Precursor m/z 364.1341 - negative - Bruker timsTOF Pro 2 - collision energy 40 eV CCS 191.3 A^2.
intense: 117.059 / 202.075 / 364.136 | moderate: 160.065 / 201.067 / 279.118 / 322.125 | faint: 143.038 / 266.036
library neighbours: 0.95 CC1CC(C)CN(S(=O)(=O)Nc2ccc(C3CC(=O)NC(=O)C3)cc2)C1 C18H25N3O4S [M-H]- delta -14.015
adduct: [M-H]-
candidate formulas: C17H23N3O4S (+1.2 ppm), C19H25Cl2N3 (-3.2 ppm), C14H24F5NO2S (-9.4 ppm); 82 CHNOPSFCl formulas within 10 ppm
formula: C17H23N3O4S
precursor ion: C17H22N3O4S-
smiles: CC1CCCN(S(=O)(=O)Nc2ccc(C3CC(=O)NC(=O)C3)cc2)C1
